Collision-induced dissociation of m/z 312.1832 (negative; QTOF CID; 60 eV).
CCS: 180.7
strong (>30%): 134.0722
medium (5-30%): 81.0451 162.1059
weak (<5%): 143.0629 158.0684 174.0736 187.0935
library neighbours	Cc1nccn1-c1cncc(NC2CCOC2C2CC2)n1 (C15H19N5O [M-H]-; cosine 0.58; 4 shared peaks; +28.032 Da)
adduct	[M-H]-
neutral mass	313.1903
formula	C17H23N5O
smiles	Cc1cc(NC2CCOC2c2ccnn2C)nc(C2CCC2)n1
